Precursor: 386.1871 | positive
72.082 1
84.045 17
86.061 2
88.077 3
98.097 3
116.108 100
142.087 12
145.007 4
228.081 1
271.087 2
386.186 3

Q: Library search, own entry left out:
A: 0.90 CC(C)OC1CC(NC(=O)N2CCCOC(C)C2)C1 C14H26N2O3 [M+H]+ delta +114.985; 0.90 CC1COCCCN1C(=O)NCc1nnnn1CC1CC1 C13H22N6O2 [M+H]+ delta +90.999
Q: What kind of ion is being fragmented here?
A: [M+H]+
Q: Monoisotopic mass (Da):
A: 385.1784
Q: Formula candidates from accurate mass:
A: C16H27N5O4S (+3.8 ppm), C14H29FN3O6P (+5.3 ppm), C16H30F2NO5P (-8.2 ppm), C16H30F3N3S2 (-9.1 ppm); 75 CHNOPSFCl formulas within 10 ppm
Q: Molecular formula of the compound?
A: C16H27N5O4S
Q: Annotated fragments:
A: 145.007 C4H5N2O2S+; 142.087 C7H12NO2+; 116.108 C6H14NO+; 98.097 C6H12N+; 88.077 C4H10NO+; 84.045 C4H6NO+
Q: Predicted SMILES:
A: CC1COCCCN1C(=O)NC1CCN(S(=O)(=O)c2cnn(C)c2)CC1
Q: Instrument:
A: Bruker timsTOF Pro 2
Q: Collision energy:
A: stepped 20/40/60 eV
Q: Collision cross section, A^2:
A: 190.2
